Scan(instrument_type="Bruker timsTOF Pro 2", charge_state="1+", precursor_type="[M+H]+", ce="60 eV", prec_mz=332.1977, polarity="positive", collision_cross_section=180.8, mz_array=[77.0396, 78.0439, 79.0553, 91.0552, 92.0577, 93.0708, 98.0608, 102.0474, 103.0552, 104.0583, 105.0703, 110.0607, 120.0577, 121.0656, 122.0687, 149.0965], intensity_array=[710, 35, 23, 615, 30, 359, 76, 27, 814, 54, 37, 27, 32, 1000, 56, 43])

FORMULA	C18H25N3O3
GROUPS	urea; benzene ring
SMILES	CCOc1cccc(C(C)NC(=O)N(C)Cc2c(C)noc2C)c1
